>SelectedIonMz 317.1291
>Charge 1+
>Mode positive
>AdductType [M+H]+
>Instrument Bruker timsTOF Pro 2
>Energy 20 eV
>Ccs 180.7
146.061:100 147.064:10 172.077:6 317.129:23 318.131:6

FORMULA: C20H16N2O2
SMILES: Cc1oc(-c2ccccc2)nc1COc1ccc2ncccc2c1
